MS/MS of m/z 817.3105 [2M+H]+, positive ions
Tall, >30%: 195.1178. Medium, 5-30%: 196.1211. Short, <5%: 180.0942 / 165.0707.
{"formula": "C23H24N2O3S", "smiles": "Cc1ccc(C(NC(=O)c2cc(S(N)(=O)=O)ccc2C)c2ccccc2)cc1C", "instrument": "Bruker timsTOF Pro 2", "collision_energy": "60 eV", "ccs": "286.2"}
